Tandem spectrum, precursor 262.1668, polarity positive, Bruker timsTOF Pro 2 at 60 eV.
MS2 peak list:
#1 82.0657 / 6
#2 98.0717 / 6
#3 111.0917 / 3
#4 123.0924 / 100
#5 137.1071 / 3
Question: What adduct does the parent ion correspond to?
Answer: [M+H]+
Question: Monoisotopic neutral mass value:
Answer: 261.1590
Question: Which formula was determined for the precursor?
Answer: C13H20N5O+
Question: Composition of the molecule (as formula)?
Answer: C13H19N5O
Question: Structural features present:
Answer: amide; pyrazole
Question: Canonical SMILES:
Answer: N(C(=O)CCc1c(C)nn(C)c1C)c1cc(C)n[nH]1
